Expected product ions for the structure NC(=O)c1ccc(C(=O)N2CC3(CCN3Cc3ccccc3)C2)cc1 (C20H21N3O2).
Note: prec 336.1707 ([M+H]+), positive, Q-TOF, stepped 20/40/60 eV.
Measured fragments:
91.055 100 C7H7+
103.018 4 C7H3O+
120.081 27 C8H10N+
148.040 8 C8H6NO2+
172.112 9 C12H14N+
217.097 6 C12H13N2O2+
336.171 11 C20H22N3O2+
CCS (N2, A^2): 188.2
